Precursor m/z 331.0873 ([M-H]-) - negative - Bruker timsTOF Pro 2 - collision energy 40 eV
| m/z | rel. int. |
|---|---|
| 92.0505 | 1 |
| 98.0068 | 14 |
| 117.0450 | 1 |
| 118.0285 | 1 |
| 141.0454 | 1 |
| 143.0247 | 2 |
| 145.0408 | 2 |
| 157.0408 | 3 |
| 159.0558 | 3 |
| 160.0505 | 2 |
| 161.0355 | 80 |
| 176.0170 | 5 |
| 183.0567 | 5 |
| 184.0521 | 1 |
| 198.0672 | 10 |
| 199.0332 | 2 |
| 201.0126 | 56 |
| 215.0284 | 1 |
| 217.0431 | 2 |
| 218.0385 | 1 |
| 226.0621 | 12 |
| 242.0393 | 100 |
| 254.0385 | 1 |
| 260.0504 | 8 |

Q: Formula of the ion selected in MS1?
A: C15H15N4O3S-
Q: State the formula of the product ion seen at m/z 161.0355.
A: C8H5N2O2-
Q: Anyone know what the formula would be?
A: C15H16N4O3S
Q: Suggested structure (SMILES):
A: N(CCC(N)=O)C(=O)c1ccccc1NC(=O)c1csc(C)n1
Q: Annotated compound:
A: N-{2-[(2-carbamoylethyl)carbamoyl]phenyl}-2-methyl-1,3-thiazole-4-carboxamide
